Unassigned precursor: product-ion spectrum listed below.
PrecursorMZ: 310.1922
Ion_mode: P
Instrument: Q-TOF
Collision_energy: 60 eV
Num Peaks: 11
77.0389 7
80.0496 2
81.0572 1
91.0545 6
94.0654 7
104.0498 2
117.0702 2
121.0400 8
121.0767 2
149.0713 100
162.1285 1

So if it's [M+H]+, the molecule itself is 310.1922 - 1.0073 = 309.1849 Da.
15 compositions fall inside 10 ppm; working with C19H23N3O (+2.6 ppm; RDBE 10).
Interpreting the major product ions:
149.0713 C8H9N2O+, loss of C11H15N
121.0400 C6H5N2O+, loss of C13H19N
94.0654 C6H8N+, loss of C13H16N2O
91.0545 C7H7+, loss of C12H17N3O; benzyl/tropylium
77.0389 C6H5+, loss of C13H19N3O; phenyl
The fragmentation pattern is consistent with O=C(c1[nH]nc2c1CCCC2)N1CCC(Cc2ccccc2)C1, formula C19H23N3O.
Note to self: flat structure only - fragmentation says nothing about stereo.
